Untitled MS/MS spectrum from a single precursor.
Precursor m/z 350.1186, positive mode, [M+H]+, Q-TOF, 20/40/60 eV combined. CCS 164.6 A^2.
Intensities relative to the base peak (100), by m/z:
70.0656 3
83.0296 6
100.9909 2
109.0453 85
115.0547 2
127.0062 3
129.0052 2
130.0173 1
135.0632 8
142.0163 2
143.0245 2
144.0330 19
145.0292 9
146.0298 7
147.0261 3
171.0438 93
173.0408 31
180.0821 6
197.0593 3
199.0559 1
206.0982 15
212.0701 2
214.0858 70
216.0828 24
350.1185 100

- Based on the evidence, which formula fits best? C16H17ClFN5O
- Propose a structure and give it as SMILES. Nc1ncnc(N2CCN(C(=O)Cc3ccccc3F)CC2)c1Cl
